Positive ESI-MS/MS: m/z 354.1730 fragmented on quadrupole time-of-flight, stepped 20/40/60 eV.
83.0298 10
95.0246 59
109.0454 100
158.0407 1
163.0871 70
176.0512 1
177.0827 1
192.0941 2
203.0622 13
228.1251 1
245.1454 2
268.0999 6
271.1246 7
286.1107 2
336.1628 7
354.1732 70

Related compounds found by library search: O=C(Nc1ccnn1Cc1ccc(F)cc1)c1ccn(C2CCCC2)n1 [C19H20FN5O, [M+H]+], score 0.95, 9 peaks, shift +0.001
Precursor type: [M+H]+
Neutral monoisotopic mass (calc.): 353.1652
Which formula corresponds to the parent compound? C19H20FN5O
Substructure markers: 109.0454 = fluorobenzyl
How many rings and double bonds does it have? 12
In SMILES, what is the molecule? O=C(Nc1ccnn1Cc1ccccc1F)c1ccn(C2CCCC2)n1
